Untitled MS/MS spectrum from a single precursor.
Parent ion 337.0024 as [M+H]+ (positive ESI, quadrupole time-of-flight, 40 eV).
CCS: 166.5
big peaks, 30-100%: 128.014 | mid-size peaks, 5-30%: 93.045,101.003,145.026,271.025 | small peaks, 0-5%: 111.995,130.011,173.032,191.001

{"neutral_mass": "335.9947", "precursor_ion": "C12H9ClF3N2O2S+", "fragments": "145.026 C7H4F3+, 93.045 C5H5N2+", "formula": "C12H8ClF3N2O2S", "rdbe": "8", "groups": "aniline nitrogen; sulfonamide; benzene ring; pyridine; trifluoromethyl; aryl chloride", "smiles": "O=S(=O)(Nc1ncccc1Cl)c1cccc(C(F)(F)F)c1"}
